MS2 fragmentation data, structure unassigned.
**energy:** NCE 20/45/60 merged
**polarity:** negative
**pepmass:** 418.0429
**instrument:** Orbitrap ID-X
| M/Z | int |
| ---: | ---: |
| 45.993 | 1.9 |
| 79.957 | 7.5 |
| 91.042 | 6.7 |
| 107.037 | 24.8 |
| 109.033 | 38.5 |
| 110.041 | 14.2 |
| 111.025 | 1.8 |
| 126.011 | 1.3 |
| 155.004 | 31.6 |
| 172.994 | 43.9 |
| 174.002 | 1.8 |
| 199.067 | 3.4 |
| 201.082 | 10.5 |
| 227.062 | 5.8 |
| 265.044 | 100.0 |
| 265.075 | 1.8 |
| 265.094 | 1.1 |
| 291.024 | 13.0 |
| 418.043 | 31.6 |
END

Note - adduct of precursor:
[M-H]-
Molecule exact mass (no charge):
419.0507
Which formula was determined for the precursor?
C19H14ClFN3O3S-
Product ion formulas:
110.041 C6H5FN-; 91.042 C6H5N-; 79.957 O3S-
Annotate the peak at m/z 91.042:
C6H5N-
The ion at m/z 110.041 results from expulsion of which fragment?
C13H9ClN2O3S
Formula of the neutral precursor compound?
C19H15ClFN3O3S
Ring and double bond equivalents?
13
Which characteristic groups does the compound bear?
aniline nitrogen; sulfonamide; urea; benzene ring; aryl fluoride; aryl chloride
Can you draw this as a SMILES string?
O=S(=O)(Nc1ccc(F)cc1)c1ccc(NC(=O)Nc2ccc(Cl)cc2)cc1
